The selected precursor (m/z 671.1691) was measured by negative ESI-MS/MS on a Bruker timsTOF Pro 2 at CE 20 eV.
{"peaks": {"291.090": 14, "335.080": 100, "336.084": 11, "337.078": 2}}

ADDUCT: [2M-H]-
NEUTRAL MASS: 336.0877
FORMULA: C16H17ClN2O4
SMILES: c1ccc(Cl)c(N2CCC(N(C)C(=O)C3(C(=O)O)CC3)C2=O)c1
NAME: 1-{[1-(2-chlorophenyl)-2-oxopyrrolidin-3-yl](methyl)carbamoyl}cyclopropane-1-carboxylic acid
